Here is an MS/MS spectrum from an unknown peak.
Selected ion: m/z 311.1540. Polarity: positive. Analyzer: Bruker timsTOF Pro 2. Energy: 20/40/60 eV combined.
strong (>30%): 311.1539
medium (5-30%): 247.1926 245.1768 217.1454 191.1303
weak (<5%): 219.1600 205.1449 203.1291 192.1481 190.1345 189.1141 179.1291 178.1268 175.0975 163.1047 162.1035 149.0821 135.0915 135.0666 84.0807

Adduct [M+H]+ -> M = 311.1540 - 1.0073 = 310.1467 Da
Got 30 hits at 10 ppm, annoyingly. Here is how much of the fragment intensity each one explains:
C12H16F2N8 +0.4 ppm, 73%
C14H22N4O2S +1.2 ppm, 93%
C12H24FN2O4P +3.1 ppm, 66%
C13H26O6S +5.5 ppm, 73%
C14H19FN4O3 +8.4 ppm, 68%
Anyone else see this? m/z 247.1926 fits C14H23N4+ from C14H22N4O2S but nothing from C12H16F2N8.
Highest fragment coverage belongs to C14H22N4O2S, which deviates by +1.2 ppm and has RDBE 6.
Assign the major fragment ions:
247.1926 C14H23N4+, loss of sulfur dioxide (O2S)
245.1768 C14H21N4+, loss of H2O2S
217.1454 C12H17N4+, loss of C2H6O2S
203.1291 C11H15N4+, loss of C3H8O2S
191.1303 C10H15N4+, loss of C4H8O2S
Product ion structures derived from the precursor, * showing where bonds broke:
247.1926 *CCN(CC(*)C)c1cc(N2CCCCC2)ncn1
245.1768 *CCN(CC(*)C)c1cc(N2CCCCC2)ncn1
So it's c1c(N2CCCCC2)ncnc1N1CCS(=O)(=O)C(C)C1, which fits C14H22N4O2S.
